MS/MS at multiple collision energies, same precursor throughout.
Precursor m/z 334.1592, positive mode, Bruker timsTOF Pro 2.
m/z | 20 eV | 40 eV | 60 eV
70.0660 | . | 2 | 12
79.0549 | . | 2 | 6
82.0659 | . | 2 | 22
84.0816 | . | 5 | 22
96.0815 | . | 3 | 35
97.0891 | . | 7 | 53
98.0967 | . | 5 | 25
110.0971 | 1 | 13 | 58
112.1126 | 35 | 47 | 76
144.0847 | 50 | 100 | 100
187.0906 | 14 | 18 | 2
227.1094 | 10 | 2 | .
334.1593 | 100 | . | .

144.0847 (C7H14NS+) becomes the base peak at high energy, while 334.1593 (C17H24N3O2S+) holds that role at low energy.
1. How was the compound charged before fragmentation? [M+H]+
2. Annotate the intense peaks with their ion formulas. 187.0906 C8H15N2OS+; 144.0847 C7H14NS+; 112.1126 C7H14N+; 110.0971 C7H12N+; 98.0967 C6H12N+; 97.0891 C6H11N+; 96.0815 C6H10N+; 84.0816 C5H10N+
3. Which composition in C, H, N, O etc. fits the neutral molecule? C17H23N3O2S
4. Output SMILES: Cc1cccc(OCc2nnc(SCC3CCCN(C)C3)o2)c1
